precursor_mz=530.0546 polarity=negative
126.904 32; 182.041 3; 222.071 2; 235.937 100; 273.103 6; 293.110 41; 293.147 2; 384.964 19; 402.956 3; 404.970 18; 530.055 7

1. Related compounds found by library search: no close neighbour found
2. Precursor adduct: [M-H]-
3. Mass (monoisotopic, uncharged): 531.0631
4. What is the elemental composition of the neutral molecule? C21H21F3IN3O2
5. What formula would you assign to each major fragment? 235.937 C6H4FIN-; 126.904 I-
6. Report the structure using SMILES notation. C1CCNC(C2(O)CN(C(=O)c3ccc(F)c(F)c3Nc3ccc(I)cc3F)C2)C1
7. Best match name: Cobimetinib
8. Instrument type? Orbitrap ID-X
9. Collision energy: NCE 20%
